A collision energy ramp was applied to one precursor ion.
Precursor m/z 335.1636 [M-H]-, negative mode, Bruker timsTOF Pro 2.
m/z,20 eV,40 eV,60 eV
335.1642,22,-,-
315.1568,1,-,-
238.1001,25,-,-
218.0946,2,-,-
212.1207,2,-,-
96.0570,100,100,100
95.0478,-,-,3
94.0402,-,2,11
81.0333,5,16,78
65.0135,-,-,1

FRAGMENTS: 238.1001 C11H13FN3O2-, 96.0570 C4H6N3-, 94.0402 C4H4N3-, 81.0333 C5H5O-
FORMULA: C15H21FN6O2
SMILES: Cc1cc(CN2CC(F)CC2CNC(=O)Nc2ccnn2C)on1
